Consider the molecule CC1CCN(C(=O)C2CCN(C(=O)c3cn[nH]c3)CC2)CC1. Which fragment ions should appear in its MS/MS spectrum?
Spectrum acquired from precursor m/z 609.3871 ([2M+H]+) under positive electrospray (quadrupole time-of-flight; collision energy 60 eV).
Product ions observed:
peak_list = [(211.182,1.00,"C12H23N2O+"),(305.198,0.87,"C16H25N4O2+"),(100.113,0.48,"C6H14N+"),(112.076,0.43,"C6H10NO+"),(237.160,0.29,"C13H21N2O2+"),(206.093,0.26,"C10H12N3O2+"),(95.024,0.19,"C4H3N2O+"),(178.099,0.18,"C9H12N3O+"),(194.155,0.06,"C12H20NO+"),(126.092,0.04,"C7H12NO+"),(84.081,0.02,"C5H10N+")]
